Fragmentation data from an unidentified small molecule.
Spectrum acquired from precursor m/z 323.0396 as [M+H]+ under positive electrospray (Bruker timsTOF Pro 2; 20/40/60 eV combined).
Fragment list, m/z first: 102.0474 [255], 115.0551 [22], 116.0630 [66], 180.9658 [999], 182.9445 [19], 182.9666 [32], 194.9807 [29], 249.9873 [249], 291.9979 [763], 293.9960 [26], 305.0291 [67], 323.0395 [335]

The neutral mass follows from [M+H]+ as 323.0396 - 1.0073 = 322.0323 Da.
Allowing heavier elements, C14H15BrN2O2 fits at +2.0 ppm (RDBE 8).
Sub-formulas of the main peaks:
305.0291 C14H14BrN2O+, loss of water (H2O)
291.9979 C13H11BrNO2+, loss of methylamine (CH5N)
249.9873 C11H9BrNO+, loss of C3H7NO
Likely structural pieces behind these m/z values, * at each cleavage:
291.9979 *C(=O)CCc1nc(C)c(-c2ccc(Br)cc2)o1
249.9873 *Cc1nc(C)c(-c2ccc(Br)cc2)o1
Result: 3-[5-(4-bromophenyl)-4-methyl-1,3-oxazol-2-yl]-N-methylpropanamide | C14H15BrN2O2 | CNC(=O)CCc1nc(C)c(-c2ccc(Br)cc2)o1
